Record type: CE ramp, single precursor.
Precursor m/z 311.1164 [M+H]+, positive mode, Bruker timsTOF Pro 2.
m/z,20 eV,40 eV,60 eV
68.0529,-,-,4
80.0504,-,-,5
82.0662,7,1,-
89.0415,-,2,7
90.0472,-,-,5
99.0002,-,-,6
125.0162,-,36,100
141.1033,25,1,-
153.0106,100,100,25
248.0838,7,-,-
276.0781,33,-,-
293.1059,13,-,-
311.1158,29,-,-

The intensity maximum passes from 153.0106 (C8H6ClO+) at low energy to 125.0162 (C7H6Cl+) at high energy.
1. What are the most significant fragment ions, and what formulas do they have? 293.1059 C15H18ClN2O2+, 276.0781 C15H15ClNO2+, 153.0106 C8H6ClO+, 141.1033 C7H13N2O+, 125.0162 C7H6Cl+
2. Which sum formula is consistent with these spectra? C15H19ClN2O3
3. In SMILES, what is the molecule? Cc1cc(Cl)ccc1C(=O)N1CCCC(O)(CC(N)=O)C1
4. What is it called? 2-[1-(4-chloro-2-methylbenzoyl)-3-hydroxypiperidin-3-yl]acetamide
